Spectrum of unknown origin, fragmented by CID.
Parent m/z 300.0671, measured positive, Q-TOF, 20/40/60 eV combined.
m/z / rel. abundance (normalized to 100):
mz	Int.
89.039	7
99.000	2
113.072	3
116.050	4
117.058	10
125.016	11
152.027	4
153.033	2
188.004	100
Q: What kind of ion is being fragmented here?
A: [M+H]+
Q: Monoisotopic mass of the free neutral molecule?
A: 299.0592
Q: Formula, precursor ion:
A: C13H16Cl2N3O+
Q: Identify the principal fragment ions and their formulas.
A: 188.004 C8H8Cl2N+, 152.027 C8H7ClN+, 125.016 C7H6Cl+, 117.058 C8H7N+, 116.050 C8H6N+, 89.039 C7H5+
Q: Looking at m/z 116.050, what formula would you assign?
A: C8H6N+
Q: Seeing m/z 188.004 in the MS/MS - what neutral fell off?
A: C5H8N2O
Q: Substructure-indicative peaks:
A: 125.016 = chlorobenzyl
Q: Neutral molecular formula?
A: C13H15Cl2N3O
Q: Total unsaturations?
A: 7
Q: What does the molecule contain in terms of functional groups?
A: aniline nitrogen; benzene ring; aryl chloride
Q: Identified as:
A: 2,6-dichloro-3-methyl-N-{[3-(propan-2-yl)-1,2,4-oxadiazol-5-yl]methyl}aniline
Q: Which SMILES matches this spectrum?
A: Cc1ccc(Cl)c(NCc2nc(C(C)C)no2)c1Cl
